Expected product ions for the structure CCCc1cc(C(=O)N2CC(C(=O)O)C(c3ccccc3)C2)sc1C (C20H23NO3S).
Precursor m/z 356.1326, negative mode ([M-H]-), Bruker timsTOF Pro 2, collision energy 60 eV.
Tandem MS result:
data = [(96.004, 4), (110.019, 3), (115.055, 21), (117.071, 100), (139.059, 20)]
Ion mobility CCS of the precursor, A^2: 198.2
